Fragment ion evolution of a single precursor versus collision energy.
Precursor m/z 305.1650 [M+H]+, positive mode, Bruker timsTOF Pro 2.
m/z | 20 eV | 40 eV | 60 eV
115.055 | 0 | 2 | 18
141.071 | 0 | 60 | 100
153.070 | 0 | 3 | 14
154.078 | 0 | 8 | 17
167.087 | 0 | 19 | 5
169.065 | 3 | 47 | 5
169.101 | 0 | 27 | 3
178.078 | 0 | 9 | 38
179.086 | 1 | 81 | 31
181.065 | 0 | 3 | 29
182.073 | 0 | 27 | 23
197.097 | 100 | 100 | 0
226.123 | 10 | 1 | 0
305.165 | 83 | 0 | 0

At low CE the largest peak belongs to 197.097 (C14H13O+); by high CE, 141.071 (C11H9+) is largest.
Major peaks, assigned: 197.097 C14H13O+; 182.073 C13H10O+; 181.065 C13H9O+; 179.086 C14H11+; 178.078 C14H10+; 169.101 C13H13+; 169.065 C12H9O+; 167.087 C13H11+
Formula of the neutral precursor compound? C20H20N2O
Suggested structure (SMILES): c1ccc2c3c(ccc2c1)C(NCc1ccncc1)CCCO3
